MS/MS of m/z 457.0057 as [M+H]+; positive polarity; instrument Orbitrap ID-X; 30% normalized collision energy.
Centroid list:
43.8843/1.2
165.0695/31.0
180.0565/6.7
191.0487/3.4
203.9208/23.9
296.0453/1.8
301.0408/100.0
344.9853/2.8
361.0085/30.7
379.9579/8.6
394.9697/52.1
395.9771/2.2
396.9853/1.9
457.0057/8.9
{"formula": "C17H15BrClFN4O3", "name": "Selumetinib", "smiles": "Cn1cnc2c(F)c(Nc3ccc(Br)cc3Cl)c(C(=O)NOCCO)cc21"}
